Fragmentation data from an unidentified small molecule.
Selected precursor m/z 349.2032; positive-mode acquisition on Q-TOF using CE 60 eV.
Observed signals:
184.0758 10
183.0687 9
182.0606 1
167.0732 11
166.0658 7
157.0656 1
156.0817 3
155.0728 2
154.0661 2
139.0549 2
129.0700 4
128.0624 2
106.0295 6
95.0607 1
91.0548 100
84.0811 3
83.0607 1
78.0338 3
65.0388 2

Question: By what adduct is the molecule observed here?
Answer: [M+H]+
Question: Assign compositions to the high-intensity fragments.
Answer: 184.0758 C12H10NO+, 167.0732 C12H9N+, 91.0548 C7H7+
Question: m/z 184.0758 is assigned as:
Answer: C12H10NO+
Question: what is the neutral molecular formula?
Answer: C21H24N4O
Question: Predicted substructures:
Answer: amide, benzene ring, pyrrolidine, pyrazole
Question: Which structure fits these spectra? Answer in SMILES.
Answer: Cc1cnn(CC2CCCN2C(=O)c2cccn2Cc2ccccc2)c1
